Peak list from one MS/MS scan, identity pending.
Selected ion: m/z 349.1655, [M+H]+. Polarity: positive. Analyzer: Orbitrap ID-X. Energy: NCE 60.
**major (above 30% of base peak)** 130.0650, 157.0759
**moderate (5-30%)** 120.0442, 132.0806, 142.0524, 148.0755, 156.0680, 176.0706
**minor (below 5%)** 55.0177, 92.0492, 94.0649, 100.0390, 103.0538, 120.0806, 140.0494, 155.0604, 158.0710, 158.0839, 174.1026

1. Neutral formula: C20H20N4O2
2. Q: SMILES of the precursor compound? Cc1[nH]c2ccccc2c1C=NNC(=O)CCC(=O)Nc1ccccc1
3. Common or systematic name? 4-{2-[(2-methyl-1H-indol-3-yl)methylene]hydrazino}-4-oxo-N-phenylbutanamide
